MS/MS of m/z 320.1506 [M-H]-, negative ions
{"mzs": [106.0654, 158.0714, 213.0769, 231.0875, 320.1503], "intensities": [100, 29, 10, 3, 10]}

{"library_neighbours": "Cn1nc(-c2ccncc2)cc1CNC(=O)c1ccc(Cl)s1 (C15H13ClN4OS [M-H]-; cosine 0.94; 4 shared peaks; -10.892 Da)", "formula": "C18H19N5O", "fragments": "213.0769 C11H9N4O-; 158.0714 C9H8N3-; 106.0654 C7H8N-", "groups": "urea, benzene ring, pyridine, pyrazole", "smiles": "Cc1ccccc1NC(=O)NCc1cc(-c2ccncc2)nn1C", "instrument": "Orbitrap ID-X", "collision_energy": "NCE 20"}
